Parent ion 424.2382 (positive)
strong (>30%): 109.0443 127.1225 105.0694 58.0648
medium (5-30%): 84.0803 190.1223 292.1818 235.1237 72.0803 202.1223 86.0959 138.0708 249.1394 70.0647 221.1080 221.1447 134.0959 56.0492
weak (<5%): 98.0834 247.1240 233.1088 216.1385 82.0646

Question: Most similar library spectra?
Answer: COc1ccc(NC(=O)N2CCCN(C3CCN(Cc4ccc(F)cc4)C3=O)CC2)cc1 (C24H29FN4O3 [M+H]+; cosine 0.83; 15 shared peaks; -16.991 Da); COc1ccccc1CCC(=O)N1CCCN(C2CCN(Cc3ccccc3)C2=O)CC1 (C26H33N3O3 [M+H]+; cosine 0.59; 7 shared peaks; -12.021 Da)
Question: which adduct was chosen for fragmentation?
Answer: [M+H]+
Question: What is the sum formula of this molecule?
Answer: C25H30FN3O2
Question: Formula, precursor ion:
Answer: C25H31FN3O2+
Question: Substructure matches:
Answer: amide; lactam; tertiary amine; benzene ring; aryl fluoride
Question: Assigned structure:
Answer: Cc1cccc(CC(=O)N2CCCN(C3CCN(Cc4ccc(F)cc4)C3=O)CC2)c1
Question: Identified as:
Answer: 1-[(4-FLUOROPHENYL)METHYL]-3-{4-[2-(3-METHYLPHENYL)ACETYL]-1,4-DIAZEPAN-1-YL}PYRROLIDIN-2-ONE
Question: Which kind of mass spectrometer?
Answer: Orbitrap ID-X
Question: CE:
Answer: 60% (normalized)
